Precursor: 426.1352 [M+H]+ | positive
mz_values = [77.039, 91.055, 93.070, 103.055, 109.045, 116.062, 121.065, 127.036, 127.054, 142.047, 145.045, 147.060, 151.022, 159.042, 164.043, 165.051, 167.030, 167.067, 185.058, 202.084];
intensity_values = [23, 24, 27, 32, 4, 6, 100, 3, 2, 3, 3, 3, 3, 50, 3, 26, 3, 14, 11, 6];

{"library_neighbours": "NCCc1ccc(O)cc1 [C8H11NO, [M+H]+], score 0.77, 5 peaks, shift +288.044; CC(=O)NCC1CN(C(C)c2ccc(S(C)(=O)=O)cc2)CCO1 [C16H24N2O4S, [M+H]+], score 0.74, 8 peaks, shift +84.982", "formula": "C21H22F3NO3S", "groups": "amide; sulfone; benzene ring; trifluoromethyl", "smiles": "CCS(=O)(=O)c1ccc(C(C)NC(=O)C2(c3ccc(C(F)(F)F)cc3)CC2)cc1", "instrument": "Bruker timsTOF Pro 2", "collision_energy": "60 eV", "ccs": "205.3"}
